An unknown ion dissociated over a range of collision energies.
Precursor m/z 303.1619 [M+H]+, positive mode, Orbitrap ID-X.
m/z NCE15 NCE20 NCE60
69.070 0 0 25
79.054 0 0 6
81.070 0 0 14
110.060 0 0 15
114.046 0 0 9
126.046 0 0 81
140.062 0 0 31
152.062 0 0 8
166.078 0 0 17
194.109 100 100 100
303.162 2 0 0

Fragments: 194.109 C10H13FN3+, 166.078 C8H9FN3+, 140.062 C6H7FN3+, 126.046 C5H5FN3+, 110.060 C6H8NO+, 81.070 C6H9+, 69.070 C5H9+
Formula: C16H19FN4O
Smiles: Cc1cnccc1OCC1CCN(c2ncncc2F)CC1
